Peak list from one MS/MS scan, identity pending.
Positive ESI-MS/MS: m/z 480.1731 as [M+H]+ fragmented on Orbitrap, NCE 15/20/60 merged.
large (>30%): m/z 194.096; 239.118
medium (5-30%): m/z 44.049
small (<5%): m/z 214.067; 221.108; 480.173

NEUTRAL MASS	479.1657
PRECURSOR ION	C26H24F2N3O4+
FORMULA	C26H23F2N3O4
CLASS	Organic acids and derivatives > Carboxylic acids and derivatives > Amino acids, peptides, and analogues
SMILES	CC(NC(=O)C(O)c1cc(F)cc(F)c1)C(=O)NC1C(=O)N(C)c2ccccc2-c2ccccc21
